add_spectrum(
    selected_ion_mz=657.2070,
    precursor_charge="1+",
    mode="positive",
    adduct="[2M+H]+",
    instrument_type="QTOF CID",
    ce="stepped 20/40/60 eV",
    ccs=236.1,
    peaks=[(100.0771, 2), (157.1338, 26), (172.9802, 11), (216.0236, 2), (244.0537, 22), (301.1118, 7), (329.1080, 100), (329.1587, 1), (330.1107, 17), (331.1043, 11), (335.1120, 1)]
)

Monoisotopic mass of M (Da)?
328.0990
Neutral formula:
C15H18ClFN2O3
Identify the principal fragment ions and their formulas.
244.0537 C11H12ClFNO2+; 172.9802 C7H3ClFO2+; 157.1338 C8H17N2O+
Output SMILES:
O=C1C(CC)N(C(=O)c2cc(F)c(O)c(Cl)c2)CCN1CC
State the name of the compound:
4-(3-chloro-5-fluoro-4-hydroxybenzoyl)-1,3-diethylpiperazin-2-one
